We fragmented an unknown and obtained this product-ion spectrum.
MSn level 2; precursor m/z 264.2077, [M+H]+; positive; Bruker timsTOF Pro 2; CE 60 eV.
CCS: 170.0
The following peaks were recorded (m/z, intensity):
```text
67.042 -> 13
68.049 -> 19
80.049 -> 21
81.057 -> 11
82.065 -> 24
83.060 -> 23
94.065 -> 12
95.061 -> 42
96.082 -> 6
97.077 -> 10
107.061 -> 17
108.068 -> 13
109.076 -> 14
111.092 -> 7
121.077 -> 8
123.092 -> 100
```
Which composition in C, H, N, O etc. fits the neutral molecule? C15H25N3O. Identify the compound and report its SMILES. CCc1nn(C)cc1CNC(=O)C(C)(C)C1CCC1. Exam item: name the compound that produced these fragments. 2-cyclobutyl-N-[(3-ethyl-1-methyl-1H-pyrazol-4-yl)methyl]-2-methylpropanamide.
